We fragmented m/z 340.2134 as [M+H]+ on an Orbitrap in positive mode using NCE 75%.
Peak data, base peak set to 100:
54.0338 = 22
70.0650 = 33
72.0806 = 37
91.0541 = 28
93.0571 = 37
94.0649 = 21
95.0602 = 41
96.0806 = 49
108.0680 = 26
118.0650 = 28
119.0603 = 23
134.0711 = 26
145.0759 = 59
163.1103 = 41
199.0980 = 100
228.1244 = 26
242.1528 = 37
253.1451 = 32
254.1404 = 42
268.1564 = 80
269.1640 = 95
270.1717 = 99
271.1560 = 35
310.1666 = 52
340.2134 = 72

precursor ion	C19H26N5O+
fragments	310.1666 C17H20N5O+; 270.1717 C15H20N5+; 268.1564 C15H18N5+; 199.0980 C11H11N4+; 145.0759 C9H9N2+
formula	C19H25N5O
rdbe	10
smiles	c1(N2CCCC2)cc(C)nc(Nc2ccc(NC(=O)CCC)cc2)n1
